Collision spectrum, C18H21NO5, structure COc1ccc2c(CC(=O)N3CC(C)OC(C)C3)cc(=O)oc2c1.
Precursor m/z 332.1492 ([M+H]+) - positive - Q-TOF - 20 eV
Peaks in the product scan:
```text
(332.150, 100) = C18H22NO5+
(142.087, 59) = C7H12NO2+
(217.050, 23) = C12H9O4+
(116.108, 22) = C6H14NO+
(314.140, 15) = C18H20NO4+
(98.097, 10) = C6H12N+
(165.066, 9)
(84.045, 7) = C4H6NO+
(257.082, 4) = C15H13O4+
(114.092, 3) = C6H12NO+
```
Collision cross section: 183.7
